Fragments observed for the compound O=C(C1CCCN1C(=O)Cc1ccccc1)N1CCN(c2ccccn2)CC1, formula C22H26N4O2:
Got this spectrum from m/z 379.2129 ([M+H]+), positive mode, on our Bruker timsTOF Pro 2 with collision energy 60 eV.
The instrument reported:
+++, >30% | 70.066 [C4H8N+] 91.055 [C7H7+]
++, 5-30% | 121.076 [C7H9N2+]
+, <5% | 68.050 [C4H6N+]
Ion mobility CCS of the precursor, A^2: 182.7
